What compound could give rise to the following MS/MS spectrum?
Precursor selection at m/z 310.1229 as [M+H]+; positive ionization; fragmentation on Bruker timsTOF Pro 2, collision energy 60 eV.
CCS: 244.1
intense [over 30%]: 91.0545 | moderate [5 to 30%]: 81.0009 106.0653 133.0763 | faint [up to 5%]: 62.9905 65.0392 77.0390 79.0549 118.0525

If [M+H]+ is correct, the neutral compound is 310.1229 - 1.0073 = 309.1156 Da.
37 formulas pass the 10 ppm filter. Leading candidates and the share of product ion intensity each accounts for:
C12H24NO4PS -2.4 ppm, 100%
C14H19N3O3S +2.9 ppm, 100%
C8H20N7O2PS +6.3 ppm, 100%
Tied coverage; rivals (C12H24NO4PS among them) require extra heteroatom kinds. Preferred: C14H19N3O3S, +2.9 ppm, RDBE 7.
Subformula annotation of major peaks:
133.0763 C8H9N2+, loss of C6H11NO3S
91.0545 C7H7+, loss of C7H13N3O3S
81.0009 CH5O2S+, loss of C13H15N3O
Substructure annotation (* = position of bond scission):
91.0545 *c1ccc(C)cc1
81.0009 *S(C)(=O)=O
Hence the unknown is Cc1ccc(-c2noc(NC(C)CCS(C)(=O)=O)n2)cc1, corresponding to C14H19N3O3S.
